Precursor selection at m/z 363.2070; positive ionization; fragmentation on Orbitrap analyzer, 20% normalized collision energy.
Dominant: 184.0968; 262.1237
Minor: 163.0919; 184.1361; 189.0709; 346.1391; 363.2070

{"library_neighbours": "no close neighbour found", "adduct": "[M+H]+", "neutral_mass": "362.2006", "candidate_formulas": "C20H27FN2O3 (-2.3 ppm), C11H29F2N6O3P (-2.6 ppm), C22H31ClO2 (-4.2 ppm); 22 CHNOPSFCl formulas within 5 ppm", "formula": "C20H27FN2O3", "fragments": "262.1237 C15H17FNO2+; 184.0968 C9H14NO3+", "smiles": "CC1Cc2cc(F)ccc2C(C)N1C(=O)CCC(=O)N1CCC(O)CC1"}
